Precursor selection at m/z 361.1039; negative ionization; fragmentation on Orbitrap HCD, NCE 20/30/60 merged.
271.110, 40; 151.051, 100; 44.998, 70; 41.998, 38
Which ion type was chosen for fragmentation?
[M+HCOO]-
What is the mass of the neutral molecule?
316.1059
Which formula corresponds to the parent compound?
C16H16N2O5
Which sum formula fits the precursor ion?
C17H17N2O7-
Key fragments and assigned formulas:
271.110 C15H15N2O3-; 151.051 C7H7N2O2-; 44.998 CHO2-; 41.998 CNO-
m/z 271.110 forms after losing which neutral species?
C2H2O4
Hallmark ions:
41.998 = cyanate
Structure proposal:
COc1ccc(C(=O)NCc2ccc(OC)c(C(=O)O)c2)cn1
